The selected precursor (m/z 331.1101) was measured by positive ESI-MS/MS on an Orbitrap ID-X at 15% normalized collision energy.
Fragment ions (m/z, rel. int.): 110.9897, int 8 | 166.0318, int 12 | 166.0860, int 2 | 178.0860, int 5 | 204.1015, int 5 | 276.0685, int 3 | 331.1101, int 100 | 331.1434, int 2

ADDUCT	[M+H]+
NEUTRAL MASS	330.1038
PRECURSOR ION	C17H19N2O3S+
FRAGMENTS	204.1015 C12H14NO2+; 178.0860 C10H12NO2+; 166.0318 C8H8NOS+; 110.9897 C5H3OS+
FORMULA	C17H18N2O3S
RDBE	10
GROUPS	amide; pyridine; thiophene
SMILES	Cc1cc(OC2CN(C(=O)c3ccsc3)C2)cc(=O)n1C1CC1
